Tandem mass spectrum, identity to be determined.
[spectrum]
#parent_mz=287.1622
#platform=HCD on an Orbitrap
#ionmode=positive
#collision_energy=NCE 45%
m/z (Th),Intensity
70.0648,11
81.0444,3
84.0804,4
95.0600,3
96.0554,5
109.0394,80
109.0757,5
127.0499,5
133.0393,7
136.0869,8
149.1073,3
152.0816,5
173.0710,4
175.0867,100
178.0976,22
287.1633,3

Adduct [M+H]+ -> M = 287.1622 - 1.0073 = 286.1549 Da
Tolerance 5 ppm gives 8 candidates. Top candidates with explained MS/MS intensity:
C11H19FN6O2 -1.5 ppm, 58%
C14H18N6O +2.5 ppm, 96%
C12H23N4O2P -3.3 ppm, 56%
The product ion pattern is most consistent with C14H18N6O (mass error +2.5 ppm, RDBE 9).
Main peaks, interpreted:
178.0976 C9H12N3O+, loss of C5H7N3
175.0867 C10H11N2O+, loss of C4H8N4
136.0869 C7H10N3+, loss of C7H9N3O
133.0393 C7H5N2O+, loss of C7H14N4
109.0757 C6H9N2+, loss of C8H10N4O
96.0554 C4H6N3+, loss of C10H13N3O
70.0648 C4H8N+, loss of C10H11N5O; pyrrolinium (proline/pyrrolidine immonium)
Result: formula C14H18N6O, SMILES Cn1ncc(CNC(=O)c2ccc(N3CCCC3)nc2)n1
